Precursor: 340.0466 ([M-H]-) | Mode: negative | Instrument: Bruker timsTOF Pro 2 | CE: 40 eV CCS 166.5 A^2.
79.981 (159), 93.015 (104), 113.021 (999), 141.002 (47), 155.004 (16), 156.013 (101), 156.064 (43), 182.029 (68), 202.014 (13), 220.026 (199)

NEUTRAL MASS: 341.0533
CANDIDATE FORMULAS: C15H11ClF3N3O (-1.2 ppm), C15H13F2NO4S (+1.6 ppm), C9H14F2N5O3PS (+4.6 ppm); 99 CHNOPSFCl formulas within 10 ppm
FORMULA: C15H13F2NO4S
SMILES: CC(NS(=O)(=O)c1cccc(C(=O)O)c1)c1cc(F)ccc1F
